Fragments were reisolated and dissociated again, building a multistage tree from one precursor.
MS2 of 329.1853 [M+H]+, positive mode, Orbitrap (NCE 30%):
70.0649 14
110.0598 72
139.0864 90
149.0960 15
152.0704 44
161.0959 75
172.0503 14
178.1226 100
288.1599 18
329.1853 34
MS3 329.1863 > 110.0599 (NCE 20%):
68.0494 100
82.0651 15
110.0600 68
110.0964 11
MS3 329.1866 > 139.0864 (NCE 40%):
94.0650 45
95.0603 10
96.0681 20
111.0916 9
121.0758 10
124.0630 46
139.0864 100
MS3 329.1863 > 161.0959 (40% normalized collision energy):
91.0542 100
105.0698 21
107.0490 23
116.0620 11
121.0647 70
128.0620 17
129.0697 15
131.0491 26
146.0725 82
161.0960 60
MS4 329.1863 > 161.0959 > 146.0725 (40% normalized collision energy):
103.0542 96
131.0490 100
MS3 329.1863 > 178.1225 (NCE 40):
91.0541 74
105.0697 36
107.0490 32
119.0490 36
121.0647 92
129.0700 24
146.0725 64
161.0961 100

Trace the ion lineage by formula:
C19H25N2O3+ -(C13H17NO2)-> C6H8NO+
C19H25N2O3+ -(C12H14O2)-> C7H11N2O+
C19H25N2O3+ -(C8H12N2O2)-> C11H13O+ -(CH3)-> C10H10O+
C19H25N2O3+ -(C8H9NO2)-> C11H16NO+
Question: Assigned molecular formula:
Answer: C19H24N2O3
Question: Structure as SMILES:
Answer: COc1ccc(C2CCN(C(=O)CCc3c(C)noc3C)C2)cc1
